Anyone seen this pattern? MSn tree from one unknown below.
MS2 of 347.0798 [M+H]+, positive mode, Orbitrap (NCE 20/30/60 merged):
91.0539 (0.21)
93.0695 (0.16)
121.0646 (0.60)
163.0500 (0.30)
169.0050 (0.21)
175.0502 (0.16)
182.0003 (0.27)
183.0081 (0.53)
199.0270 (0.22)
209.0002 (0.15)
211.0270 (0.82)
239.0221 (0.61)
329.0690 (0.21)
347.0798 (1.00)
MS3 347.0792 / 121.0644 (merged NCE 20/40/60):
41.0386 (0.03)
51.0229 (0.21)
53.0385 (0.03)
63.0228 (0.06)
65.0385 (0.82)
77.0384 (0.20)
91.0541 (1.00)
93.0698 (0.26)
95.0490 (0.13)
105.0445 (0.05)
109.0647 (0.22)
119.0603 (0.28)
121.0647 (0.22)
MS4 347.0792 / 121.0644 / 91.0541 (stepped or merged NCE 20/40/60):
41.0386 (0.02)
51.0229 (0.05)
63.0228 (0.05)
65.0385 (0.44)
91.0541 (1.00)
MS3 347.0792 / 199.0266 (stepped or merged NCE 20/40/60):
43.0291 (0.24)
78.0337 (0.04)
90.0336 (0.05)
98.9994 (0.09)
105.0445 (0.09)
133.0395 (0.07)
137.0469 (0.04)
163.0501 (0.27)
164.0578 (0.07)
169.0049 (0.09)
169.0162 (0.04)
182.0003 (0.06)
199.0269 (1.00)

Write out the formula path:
C17H16ClN2O4+, minus C9H7ClN2O3 gives C8H9O+, minus CH2O gives C7H7+
C17H16ClN2O4+, minus C9H8O2 gives C8H8ClN2O2+
Formula	C17H15ClN2O4
Smiles	Cc1ccc(OCC(=O)NN=Cc2cc3c(cc2Cl)OCO3)cc1
